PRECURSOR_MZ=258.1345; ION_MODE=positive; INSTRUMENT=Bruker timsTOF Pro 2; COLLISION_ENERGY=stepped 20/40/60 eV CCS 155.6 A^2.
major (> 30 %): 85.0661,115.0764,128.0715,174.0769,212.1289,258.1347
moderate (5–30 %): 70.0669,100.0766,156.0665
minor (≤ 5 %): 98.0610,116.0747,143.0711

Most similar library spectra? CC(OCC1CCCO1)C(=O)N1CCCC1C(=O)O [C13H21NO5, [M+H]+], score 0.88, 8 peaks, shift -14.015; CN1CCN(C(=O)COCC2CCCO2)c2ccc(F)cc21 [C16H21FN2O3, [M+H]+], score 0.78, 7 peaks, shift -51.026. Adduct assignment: [M+H]+. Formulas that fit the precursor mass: C9H20FNO6 (-0.9 ppm), C8H15F4N5 (+3.4 ppm), C12H19NO5 (+3.5 ppm), C11H20N3O2P (-8.1 ppm); 11 CHNOPSFCl formulas within 10 ppm. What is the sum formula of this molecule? C12H19NO5. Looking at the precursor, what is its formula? C12H20NO5+. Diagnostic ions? 70.0669 = pyrrolinium (proline/pyrrolidine immonium). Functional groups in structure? carboxylic acid, amide, pyrrolidine. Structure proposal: O=C(O)C1CCCN1C(=O)COCC1CCCO1. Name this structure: (2R)-1-{2-[(oxolan-2-yl)methoxy]acetyl}pyrrolidine-2-carboxylic acid.
